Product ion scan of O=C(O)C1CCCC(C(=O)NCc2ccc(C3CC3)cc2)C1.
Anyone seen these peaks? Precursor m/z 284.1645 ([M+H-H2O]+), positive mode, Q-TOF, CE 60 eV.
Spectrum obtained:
**major, above 30% of base peak** 91.0545 [C7H7+], 115.0543 [C9H7+], 116.0626 [C9H8+]
**moderate, 5-30%** 103.0544 [C8H7+], 105.0699 [C8H9+], 128.0630 [C10H8+], 129.0707 [C10H9+], 131.0849 [C10H11+]
CCS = 173.8
